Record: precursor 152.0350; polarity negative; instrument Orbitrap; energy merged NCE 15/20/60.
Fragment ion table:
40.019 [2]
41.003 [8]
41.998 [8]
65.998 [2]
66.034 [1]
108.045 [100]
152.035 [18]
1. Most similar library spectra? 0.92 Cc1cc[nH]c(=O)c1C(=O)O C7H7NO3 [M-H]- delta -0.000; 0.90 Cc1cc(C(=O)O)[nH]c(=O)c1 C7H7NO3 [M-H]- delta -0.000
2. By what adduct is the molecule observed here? [M-H]-
3. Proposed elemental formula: C7H7NO3
4. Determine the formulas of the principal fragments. 108.045 C6H6NO-, 41.998 CNO-
5. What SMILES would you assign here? Cc1cc(=O)[nH]cc1C(=O)O
